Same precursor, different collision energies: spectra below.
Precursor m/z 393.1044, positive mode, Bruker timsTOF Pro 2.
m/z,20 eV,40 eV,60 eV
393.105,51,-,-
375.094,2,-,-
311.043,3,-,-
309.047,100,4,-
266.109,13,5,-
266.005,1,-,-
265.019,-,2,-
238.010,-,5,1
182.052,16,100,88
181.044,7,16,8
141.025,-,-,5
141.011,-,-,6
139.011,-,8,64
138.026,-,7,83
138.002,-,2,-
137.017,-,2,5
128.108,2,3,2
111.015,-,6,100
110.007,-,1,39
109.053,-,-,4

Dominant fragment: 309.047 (C14H14ClN2O2S+) at low energy, 111.015 (C5H5NS+) at high energy.
ADDUCT	[M+H]+
FRAGMENTS	309.047 C14H14ClN2O2S+, 266.109 C13H18N2O2S+, 182.052 C8H10N2OS+, 111.015 C5H5NS+, 110.007 C5H4NS+
FORMULA	C19H21ClN2O3S
SMILES	C(=O)(Cc1csc(COc2ccc(Cl)cc2)n1)N1CCOCC1C1CC1
NAME	2-{2-[(4-chlorophenoxy)methyl]-1,3-thiazol-4-yl}-1-(3-cyclopropylmorpholin-4-yl)ethan-1-one
